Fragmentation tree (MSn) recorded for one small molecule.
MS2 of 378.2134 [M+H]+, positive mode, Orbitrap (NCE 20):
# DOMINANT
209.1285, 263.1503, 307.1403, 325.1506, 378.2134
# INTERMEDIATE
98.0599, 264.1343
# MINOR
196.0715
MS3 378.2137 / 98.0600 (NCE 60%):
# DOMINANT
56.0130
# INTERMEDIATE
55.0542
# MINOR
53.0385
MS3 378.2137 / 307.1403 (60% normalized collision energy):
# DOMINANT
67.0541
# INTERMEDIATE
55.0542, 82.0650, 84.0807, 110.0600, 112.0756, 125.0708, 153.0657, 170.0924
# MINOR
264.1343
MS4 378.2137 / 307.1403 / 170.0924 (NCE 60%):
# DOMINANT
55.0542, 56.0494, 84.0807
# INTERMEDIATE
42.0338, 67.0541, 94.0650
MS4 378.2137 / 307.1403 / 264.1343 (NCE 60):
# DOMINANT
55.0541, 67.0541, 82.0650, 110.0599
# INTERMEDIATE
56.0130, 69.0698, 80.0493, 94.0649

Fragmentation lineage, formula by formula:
C18H28N5O4+, minus C13H20N4O3 gives C5H8NO+
C18H28N5O4+, minus C4H9N gives C14H19N4O4+, minus C7H7NO2 gives C7H12N3O2+
C18H28N5O4+, minus C4H9N gives C14H19N4O4+, minus CHNO gives C13H18N3O3+
Q: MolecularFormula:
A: C18H27N5O4
Q: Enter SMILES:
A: O=C(C1CCN(C(=O)N2CCCC2)CC1)N1CCC(c2n[nH]c(=O)o2)CC1
